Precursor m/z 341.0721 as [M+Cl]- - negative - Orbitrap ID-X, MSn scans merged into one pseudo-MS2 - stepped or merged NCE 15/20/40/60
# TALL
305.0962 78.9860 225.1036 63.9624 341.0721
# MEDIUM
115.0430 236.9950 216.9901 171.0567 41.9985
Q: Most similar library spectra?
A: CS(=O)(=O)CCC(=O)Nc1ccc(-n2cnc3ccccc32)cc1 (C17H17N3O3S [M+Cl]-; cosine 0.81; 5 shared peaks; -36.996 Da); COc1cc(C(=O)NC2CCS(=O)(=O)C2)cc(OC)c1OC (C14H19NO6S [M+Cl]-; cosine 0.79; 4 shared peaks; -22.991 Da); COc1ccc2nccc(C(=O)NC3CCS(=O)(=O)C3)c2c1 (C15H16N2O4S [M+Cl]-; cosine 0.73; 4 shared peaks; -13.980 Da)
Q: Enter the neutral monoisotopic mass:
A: 306.1038
Q: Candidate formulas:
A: C12H16F2N2O5 (-0.1 ppm), C11H22F3O2PS (-1.1 ppm), C15H18N2O3S (-3.6 ppm); 26 CHNOPSFCl formulas within 5 ppm
Q: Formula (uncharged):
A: C15H18N2O3S
Q: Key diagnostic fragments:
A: 41.9985 = cyanate
Q: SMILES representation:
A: CS(=O)(=O)C1CCCN(C(=O)c2ccc3cc[nH]c3c2)C1
